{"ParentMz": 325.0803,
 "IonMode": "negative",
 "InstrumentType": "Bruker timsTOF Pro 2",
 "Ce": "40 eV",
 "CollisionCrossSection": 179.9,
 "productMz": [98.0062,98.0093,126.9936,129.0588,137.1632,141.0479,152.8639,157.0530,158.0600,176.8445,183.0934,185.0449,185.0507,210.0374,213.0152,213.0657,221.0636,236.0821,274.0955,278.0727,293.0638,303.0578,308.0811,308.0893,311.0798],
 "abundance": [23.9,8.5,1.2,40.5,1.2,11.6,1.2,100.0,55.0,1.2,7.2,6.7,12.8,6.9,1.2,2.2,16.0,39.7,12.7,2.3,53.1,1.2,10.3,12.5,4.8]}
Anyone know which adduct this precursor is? [M-H]-. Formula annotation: C13H18N4O2S2. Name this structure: 4-(5-methyl-1H-1,2,4-triazol-3-yl)-1-[(5-methylthiophen-2-yl)sulfonyl]piperidine. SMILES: Cc1nc(C2CCN(S(=O)(=O)c3ccc(C)s3)CC2)n[nH]1.
